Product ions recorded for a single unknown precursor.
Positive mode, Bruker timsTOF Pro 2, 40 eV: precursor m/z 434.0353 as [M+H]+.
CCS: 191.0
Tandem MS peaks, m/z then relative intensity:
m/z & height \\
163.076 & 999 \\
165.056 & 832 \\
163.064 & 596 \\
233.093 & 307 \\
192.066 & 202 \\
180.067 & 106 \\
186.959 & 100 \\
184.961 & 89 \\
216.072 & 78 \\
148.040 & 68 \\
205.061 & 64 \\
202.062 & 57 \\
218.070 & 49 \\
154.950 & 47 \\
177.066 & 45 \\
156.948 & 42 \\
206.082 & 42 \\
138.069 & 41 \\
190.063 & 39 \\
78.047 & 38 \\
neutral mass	433.0273
precursor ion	C18H17BrN3O5+
formula	C18H16BrN3O5
rdbe	12
smiles	N(C(=O)COc1ccc(Br)cc1)c1nonc1-c1ccc(OC)c(OC)c1
name	2-(4-bromophenoxy)-N-[4-(3,4-dimethoxyphenyl)-1,2,5-oxadiazol-3-yl]acetamide
